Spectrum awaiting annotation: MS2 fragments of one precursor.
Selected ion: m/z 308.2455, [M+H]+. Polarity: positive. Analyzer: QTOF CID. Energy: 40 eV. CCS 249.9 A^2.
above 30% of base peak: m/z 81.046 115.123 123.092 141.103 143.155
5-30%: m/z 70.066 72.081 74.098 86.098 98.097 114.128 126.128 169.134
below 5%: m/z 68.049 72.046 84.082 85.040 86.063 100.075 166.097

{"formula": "C16H29N5O", "smiles": "CCN(CC)C1CCN(C(=O)NCc2ccn(C(C)C)n2)C1"}
